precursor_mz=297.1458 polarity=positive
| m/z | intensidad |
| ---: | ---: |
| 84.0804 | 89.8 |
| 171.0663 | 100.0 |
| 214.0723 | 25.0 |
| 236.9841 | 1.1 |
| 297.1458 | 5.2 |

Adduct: [M+H]+
Formula: C15H16N6O
Rdbe: 11
Smiles: n1ccn(-c2cc(-c3noc(C4CCCN4C)n3)ccn2)c1
Instrument: Orbitrap ID-X
Collision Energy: 30% (normalized)
